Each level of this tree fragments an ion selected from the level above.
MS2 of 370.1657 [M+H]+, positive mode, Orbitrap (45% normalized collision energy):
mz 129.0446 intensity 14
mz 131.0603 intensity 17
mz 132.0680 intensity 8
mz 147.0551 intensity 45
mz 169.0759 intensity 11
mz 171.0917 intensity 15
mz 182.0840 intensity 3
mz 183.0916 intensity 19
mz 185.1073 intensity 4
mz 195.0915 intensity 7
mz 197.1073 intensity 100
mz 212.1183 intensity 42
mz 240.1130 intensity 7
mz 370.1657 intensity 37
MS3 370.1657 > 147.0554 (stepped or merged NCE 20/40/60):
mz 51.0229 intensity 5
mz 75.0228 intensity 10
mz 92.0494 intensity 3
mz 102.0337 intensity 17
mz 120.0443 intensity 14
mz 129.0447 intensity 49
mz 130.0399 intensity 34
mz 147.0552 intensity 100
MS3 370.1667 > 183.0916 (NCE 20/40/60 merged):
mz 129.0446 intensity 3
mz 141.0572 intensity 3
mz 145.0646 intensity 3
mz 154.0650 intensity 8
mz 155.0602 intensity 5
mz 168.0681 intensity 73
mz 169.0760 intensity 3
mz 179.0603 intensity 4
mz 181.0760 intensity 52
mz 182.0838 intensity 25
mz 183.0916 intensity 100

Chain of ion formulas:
C22H20N5O+ -(C10H9N3O)-> C12H11N2+
What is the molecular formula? C22H19N5O. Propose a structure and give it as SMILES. O=C(c1cnc2ccccc2n1)N1CCC(c2ccc3cccnc3n2)CC1. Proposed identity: 2-[1-(quinoxaline-2-carbonyl)piperidin-4-yl]-1,8-naphthyridine.
